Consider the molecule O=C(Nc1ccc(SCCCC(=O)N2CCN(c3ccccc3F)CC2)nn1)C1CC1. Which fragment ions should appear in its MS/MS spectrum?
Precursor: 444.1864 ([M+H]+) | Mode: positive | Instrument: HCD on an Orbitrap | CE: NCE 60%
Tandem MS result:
Mid-size peaks [5-30%] at m/z 70.029 [C3H4NO+],112.076 [C6H10NO+],165.082 [C9H10FN2+],204.113,207.093 [C11H12FN2O+].
Big peaks [>30%] at m/z 71.049 [C4H7O+],179.098 [C10H12FN2+],249.140 [C14H18FN2O+].
